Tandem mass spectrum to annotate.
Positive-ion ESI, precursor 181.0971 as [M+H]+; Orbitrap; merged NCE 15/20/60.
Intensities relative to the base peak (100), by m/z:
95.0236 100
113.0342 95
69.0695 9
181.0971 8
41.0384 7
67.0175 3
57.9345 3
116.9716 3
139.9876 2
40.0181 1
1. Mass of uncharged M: 180.0899
2. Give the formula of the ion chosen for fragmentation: C9H13N2O2+
3. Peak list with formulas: 113.0342 C4H5N2O2+, 95.0236 C4H3N2O+, 69.0695 C5H9+
4. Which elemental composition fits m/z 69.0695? C5H9+
5. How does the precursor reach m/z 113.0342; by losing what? C5H8
6. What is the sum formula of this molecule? C9H12N2O2
7. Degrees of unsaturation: 5
8. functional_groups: carboxylic acid, pyrazole
9. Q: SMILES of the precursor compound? O=C(O)c1ccnn1C1CCCC1
